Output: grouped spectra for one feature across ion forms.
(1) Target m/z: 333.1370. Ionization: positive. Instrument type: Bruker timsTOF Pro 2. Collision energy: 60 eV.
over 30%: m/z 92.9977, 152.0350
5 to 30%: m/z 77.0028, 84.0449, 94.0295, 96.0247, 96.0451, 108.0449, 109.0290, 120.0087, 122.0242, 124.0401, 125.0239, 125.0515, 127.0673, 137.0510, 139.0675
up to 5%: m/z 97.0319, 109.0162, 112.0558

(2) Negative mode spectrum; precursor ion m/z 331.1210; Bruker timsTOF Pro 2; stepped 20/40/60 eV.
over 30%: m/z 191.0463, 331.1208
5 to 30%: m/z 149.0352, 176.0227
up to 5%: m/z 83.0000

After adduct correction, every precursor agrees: 332.1297 from 333.1370 as [M+H]+; 332.1283 from 331.1210 as [M-H]-.
1. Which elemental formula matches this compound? C16H17FN4O3
2. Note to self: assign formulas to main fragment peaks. from the [M-H]- precursor, 191.0463 C9H7N2O3-, 176.0227 C8H4N2O3-, 149.0352 C7H5N2O2-
3. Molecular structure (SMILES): c1[nH]c(=O)cc(OC)c1C(=O)N1CCN(c2cncc(F)c2)CC1
4. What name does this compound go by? 5-[4-(5-fluoropyridin-3-yl)piperazine-1-carbonyl]-4-methoxy-1,2-dihydropyridin-2-one
